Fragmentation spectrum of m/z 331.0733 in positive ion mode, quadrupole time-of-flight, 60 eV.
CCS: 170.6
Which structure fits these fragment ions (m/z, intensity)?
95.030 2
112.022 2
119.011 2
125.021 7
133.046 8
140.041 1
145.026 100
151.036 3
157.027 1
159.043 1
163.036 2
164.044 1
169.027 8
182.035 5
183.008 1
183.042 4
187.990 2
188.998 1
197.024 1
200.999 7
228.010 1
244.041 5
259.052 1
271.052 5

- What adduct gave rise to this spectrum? [M+H]+
- Neutral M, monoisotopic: 330.0650
- Precursor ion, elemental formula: C14H14F3N2O2S+
- Anyone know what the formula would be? C14H13F3N2O2S
- Sum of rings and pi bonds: 8
- Compound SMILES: COCC(=O)Nc1nc(C)c(Cc2ccc(F)c(F)c2F)s1
